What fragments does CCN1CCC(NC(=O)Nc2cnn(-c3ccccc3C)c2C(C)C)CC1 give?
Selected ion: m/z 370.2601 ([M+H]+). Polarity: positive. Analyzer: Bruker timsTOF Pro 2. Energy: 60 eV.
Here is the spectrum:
high, > 30 % | 84.0811, 112.1127
mid, 5–30 % | 110.0974, 118.0661, 160.1135, 200.0825
low, ≤ 5 % | 69.0706, 82.0654, 130.0668, 155.1173, 157.0762, 173.0742, 197.1076, 214.1364, 242.1271
